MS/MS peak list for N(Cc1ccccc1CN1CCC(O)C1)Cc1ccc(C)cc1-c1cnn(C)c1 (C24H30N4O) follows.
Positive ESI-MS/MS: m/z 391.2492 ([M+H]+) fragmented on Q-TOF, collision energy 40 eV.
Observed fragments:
High, over 30% | 105.0704 [C8H9+] / 185.1079 [C12H13N2+] / 190.1231 [C12H16NO+]
Mid, 5 to 30% | 144.0813 [C10H10N+] / 157.0888 [C11H11N+] / 158.0968 [C11H12N+] / 168.0812 [C12H10N+] / 169.0770 [C11H9N2+] / 170.0844 [C11H10N2+]
Low, up to 5% | 117.0704 [C9H9+] / 156.0813 [C11H10N+]
